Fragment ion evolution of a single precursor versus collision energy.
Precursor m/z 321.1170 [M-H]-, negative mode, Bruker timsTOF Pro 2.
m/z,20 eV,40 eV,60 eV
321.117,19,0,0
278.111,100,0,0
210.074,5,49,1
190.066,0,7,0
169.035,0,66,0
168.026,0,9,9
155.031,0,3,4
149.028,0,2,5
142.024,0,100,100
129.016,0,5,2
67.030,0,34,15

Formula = C15H16F2N4O2
Smiles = O=C(NCCCn1ccnc1)NC1COc2cc(F)cc(F)c21
